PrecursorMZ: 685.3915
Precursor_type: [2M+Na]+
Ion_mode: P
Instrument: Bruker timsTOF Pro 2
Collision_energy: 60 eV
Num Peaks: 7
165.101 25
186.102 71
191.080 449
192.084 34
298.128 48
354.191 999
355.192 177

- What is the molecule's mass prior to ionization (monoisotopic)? 331.2008
- Neutral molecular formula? C17H25N5O2
- SMILES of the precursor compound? CC(C)(C)n1cc(C#N)cc1NC(=O)NCC1(C(N)=O)CCCC1
